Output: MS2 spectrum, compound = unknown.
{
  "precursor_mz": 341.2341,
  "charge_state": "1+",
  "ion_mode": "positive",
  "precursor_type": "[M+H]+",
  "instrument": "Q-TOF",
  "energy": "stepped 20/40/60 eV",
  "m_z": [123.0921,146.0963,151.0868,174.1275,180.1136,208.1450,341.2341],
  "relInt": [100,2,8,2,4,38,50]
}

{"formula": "C20H28N4O", "smiles": "Cc1nn(C)c(C)c1CC(=O)NCCCN1CCc2ccccc2C1", "name": "N-[3-(1,2,3,4-tetrahydroisoquinolin-2-yl)propyl]-2-(1,3,5-trimethyl-1H-pyrazol-4-yl)acetamide"}
